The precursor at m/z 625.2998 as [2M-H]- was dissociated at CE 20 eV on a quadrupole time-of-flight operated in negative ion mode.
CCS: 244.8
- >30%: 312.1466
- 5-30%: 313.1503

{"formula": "C16H19N5O2"}
